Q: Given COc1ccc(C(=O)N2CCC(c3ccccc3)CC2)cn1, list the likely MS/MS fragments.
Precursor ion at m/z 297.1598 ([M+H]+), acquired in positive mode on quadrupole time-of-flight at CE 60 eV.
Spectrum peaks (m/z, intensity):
- strong (> 30 %): 95.013 136.040 [C7H6NO2+] 108.045 [C6H6NO+] 93.022 [C5H3NO+] 91.055 [C7H7+]
- medium (5–30 %): 80.050 [C5H6N+] 115.055 [C9H7+] 117.070 [C9H9+] 81.034 [C5H5O+] 78.035 [C5H4N+] 105.070 [C8H9+] 79.018 [C5H3O+] 129.070 [C10H9+] 128.063 [C10H8+] 103.055 [C8H7+] 130.078 [C10H10+]
Ion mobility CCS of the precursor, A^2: 176.4
